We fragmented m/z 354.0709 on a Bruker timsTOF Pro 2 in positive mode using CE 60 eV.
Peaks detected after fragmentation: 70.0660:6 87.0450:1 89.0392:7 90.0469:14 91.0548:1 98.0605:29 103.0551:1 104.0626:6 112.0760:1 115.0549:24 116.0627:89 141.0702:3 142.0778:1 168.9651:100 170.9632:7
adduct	[M+H]+
fragments	168.9651 C7H6Br+, 116.0627 C9H8+, 115.0549 C9H7+, 104.0626 C8H8+, 98.0605 C5H8NO+, 90.0469 C7H6+, 89.0392 C7H5+, 70.0660 C4H8N+
formula	C16H20BrNO3
smiles	O=C(O)C1CCN(C(=O)CCCCc2ccc(Br)cc2)C1
